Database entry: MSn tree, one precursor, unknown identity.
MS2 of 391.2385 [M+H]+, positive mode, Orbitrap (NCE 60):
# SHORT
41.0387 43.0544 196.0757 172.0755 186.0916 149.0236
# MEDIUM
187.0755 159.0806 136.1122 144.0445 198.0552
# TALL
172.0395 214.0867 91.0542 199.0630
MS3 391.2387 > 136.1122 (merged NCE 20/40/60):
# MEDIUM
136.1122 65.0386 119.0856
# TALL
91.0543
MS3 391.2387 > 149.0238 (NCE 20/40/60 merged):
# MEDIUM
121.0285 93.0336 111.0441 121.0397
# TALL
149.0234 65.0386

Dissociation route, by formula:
C25H31N2O2+ -(C16H17NO2)-> C9H14N+
{"formula": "C25H30N2O2", "smiles": "C(CCc1ccccc1)NC(=O)C(C#N)=Cc1cc(C(C)C)c(O)c(C(C)C)c1"}
